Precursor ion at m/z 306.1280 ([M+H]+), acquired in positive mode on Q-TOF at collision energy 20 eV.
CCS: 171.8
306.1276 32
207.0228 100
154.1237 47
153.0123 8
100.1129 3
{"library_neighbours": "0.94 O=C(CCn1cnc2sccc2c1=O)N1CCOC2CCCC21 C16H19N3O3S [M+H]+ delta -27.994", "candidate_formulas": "C10H22F2NO5P (+1.2 ppm), C14H24ClNO2S (-3.0 ppm), C15H19N3O2S (+3.0 ppm); 41 CHNOPSFCl formulas within 10 ppm", "formula": "C15H19N3O2S", "groups": "amide, piperidine, thiophene, pyrimidine", "smiles": "CC1CCCCN1C(=O)CCn1cnc2sccc2c1=O"}
